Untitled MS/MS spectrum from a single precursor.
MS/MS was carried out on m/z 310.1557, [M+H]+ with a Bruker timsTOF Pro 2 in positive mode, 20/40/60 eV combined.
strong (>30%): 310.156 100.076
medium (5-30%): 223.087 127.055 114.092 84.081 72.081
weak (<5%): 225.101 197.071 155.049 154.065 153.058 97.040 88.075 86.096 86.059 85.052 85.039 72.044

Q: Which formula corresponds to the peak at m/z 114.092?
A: C6H12NO+
Q: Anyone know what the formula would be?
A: C18H19N3O2
Q: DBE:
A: 11
Q: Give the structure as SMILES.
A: CCN1CCOC(c2nnc(-c3ccc4ccccc4c3)o2)C1
